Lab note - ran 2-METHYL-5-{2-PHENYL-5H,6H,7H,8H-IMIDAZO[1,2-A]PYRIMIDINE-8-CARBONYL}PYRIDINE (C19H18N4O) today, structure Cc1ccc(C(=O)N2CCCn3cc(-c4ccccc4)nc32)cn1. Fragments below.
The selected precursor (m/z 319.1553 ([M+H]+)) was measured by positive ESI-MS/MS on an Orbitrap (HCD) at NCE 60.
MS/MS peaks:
m/e;INTENSITY
65.038;7
92.049;52
110.060;26
120.044;100
144.068;4
198.102;40
199.110;17
200.118;9
319.156;3
